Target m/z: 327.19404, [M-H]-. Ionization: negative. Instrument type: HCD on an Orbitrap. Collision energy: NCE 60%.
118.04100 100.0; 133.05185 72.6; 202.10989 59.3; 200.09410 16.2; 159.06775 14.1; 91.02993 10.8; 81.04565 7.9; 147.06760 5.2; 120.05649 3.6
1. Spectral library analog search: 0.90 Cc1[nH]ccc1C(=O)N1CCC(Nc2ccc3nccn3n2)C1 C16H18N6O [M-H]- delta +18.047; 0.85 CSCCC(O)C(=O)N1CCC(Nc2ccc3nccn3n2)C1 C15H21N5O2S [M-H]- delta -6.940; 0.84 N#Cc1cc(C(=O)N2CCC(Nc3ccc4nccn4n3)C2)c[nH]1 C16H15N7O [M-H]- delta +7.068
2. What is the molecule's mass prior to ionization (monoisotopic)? 328.2012
3. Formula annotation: C17H24N6O
4. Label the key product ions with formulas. 202.10989 C10H12N5-; 133.05185 C6H5N4-; 118.04100 C6H4N3-
5. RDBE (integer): 9
6. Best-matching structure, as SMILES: CC1CCCC1NC(=O)N1CCC(Nc2ccc3nccn3n2)C1
